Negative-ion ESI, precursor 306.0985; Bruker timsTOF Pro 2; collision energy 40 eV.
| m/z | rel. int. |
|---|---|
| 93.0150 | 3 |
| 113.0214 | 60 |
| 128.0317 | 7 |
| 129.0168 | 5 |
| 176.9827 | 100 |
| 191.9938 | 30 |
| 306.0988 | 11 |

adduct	[M-H]-
formula	C13H19F2NO3S
rdbe	4
smiles	C(O)CC(NS(=O)(=O)c1ccc(F)c(F)c1)C(C)(C)C
